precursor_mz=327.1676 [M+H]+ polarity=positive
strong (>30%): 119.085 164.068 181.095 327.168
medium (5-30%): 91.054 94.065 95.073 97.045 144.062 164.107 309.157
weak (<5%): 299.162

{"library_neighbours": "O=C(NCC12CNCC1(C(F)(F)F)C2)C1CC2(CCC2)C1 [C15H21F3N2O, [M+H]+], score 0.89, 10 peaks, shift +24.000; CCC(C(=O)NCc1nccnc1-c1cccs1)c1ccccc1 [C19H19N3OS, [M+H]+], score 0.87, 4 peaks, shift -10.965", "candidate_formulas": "C15H18N8O (-0.1 ppm), C11H23FN4O6 (+0.5 ppm), C17H21F3N2O (-0.8 ppm), C12H27N2O6P (-1.1 ppm), C13H27ClN2O5 (-1.6 ppm); 19 CHNOPSFCl formulas within 5 ppm", "formula": "C17H21F3N2O", "precursor_ion": "C17H22F3N2O+", "fragments": "181.095 C7H12F3N2+; 164.107 C10H14NO+; 164.068 C7H9F3N+; 144.062 C7H8F2N+; 119.085 C9H11+", "name": "rac-2-(3-ethylphenyl)-N-{[(1R,5S)-5-(trifluoromethyl)-3-azabicyclo[3.1.0]hexan-1-yl]methyl}acetamide", "smiles": "c1cc(CC)cc(CC(=O)NCC23CNCC2(C(F)(F)F)C3)c1", "instrument": "Orbitrap ID-X", "collision_energy": "NCE 20/30/60 merged"}
